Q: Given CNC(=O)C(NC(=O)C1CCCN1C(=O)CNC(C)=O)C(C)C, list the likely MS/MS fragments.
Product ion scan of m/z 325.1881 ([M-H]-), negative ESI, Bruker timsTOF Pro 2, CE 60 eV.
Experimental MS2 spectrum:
98.025 | 7% C4H4NO2-
112.028 | 73% C4H4N2O2-
113.074 | 9% C5H9N2O-
129.103 | 100% C6H13N2O-
139.086 | 6%
155.084 | 10% C7H11N2O2-
167.120 | 8% C9H15N2O-
195.115 | 6% C10H15N2O2-
